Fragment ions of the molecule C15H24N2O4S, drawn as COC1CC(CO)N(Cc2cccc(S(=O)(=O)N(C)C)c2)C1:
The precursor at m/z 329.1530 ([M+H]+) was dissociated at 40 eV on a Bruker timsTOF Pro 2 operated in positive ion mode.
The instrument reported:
strong (>30%): 91.055 155.017
medium (5-30%): 150.092 198.059
weak (<5%): 107.050 127.022 189.116 297.127 311.142
CCS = 177.6
